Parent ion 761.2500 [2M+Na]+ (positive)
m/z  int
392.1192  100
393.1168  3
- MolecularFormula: C17H18F3N3O3
- Instrument: Bruker timsTOF Pro 2
- Energy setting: 40 eV
- Collision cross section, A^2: 251.9
